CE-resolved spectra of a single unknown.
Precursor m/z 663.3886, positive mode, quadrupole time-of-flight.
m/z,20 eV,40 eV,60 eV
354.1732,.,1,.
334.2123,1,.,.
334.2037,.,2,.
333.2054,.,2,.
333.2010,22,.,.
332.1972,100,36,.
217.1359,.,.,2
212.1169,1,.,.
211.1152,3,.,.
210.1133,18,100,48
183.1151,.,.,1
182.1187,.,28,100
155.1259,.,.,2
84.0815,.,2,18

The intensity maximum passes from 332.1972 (C18H26N3O3+) at low energy to 182.1187 (C10H16NO2+) at high energy.
Adduct	[2M+H]+
Fragments	332.1972 C18H26N3O3+; 210.1133 C11H16NO3+; 182.1187 C10H16NO2+; 84.0815 C5H10N+
Formula	C18H25N3O3
Smiles	C1COC(C(=O)N2CCCCC2C(=O)N(C)Cc2ccncc2)C1
